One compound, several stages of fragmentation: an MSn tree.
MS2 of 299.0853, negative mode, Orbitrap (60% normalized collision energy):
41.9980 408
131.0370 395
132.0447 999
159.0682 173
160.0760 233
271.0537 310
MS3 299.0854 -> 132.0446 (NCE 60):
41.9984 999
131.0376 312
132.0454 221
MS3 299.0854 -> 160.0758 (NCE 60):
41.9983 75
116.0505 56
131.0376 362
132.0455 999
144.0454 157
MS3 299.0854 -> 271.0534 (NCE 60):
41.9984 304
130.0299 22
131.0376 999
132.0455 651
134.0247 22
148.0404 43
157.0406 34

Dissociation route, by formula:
C16H15N2O2S- -(C8H9NOS)-> C8H6NO-
C16H15N2O2S- -(C6H5NOS)-> C10H10NO-
C16H15N2O2S- -(C2H4)-> C14H11N2O2S-
Q: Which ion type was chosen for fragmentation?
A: [M-H]-
Q: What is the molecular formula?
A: C16H16N2O2S
Q: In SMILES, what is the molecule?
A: c1(C(=O)NCc2cccs2)ccc2c(c1)CC(=O)N2CC
Q: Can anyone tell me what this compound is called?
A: 1-ETHYL-2-OXO-N-[(THIOPHEN-2-YL)METHYL]-2,3-DIHYDRO-1H-INDOLE-5-CARBOXAMIDE
